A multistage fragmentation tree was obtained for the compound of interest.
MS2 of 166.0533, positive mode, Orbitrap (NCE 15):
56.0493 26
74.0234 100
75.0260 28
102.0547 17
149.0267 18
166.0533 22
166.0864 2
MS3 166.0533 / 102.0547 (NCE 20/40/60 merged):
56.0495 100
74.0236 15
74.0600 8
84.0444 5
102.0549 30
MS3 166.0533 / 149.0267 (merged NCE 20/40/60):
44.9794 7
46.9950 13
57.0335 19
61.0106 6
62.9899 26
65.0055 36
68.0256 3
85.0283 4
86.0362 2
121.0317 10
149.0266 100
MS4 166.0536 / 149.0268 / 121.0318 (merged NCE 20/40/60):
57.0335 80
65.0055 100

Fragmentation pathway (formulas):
C5H12NO3S+, minus CH4OS gives C4H8NO2+
C5H12NO3S+, minus H3N gives C5H9O3S+, minus CO gives C4H9O2S+
adduct: [M+H]+
formula: C5H11NO3S
smiles: C[S+]([O-])CCC(N)C(=O)O
